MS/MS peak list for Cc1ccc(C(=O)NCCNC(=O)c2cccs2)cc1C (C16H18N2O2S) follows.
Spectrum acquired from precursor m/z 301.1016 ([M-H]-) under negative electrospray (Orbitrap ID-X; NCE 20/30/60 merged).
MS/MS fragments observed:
301.1005 (rel. 66)
217.0972 (rel. 21)
148.0759 (rel. 3)
82.9955 (rel. 78)
56.9799 (rel. 2)
41.9980 (rel. 100)
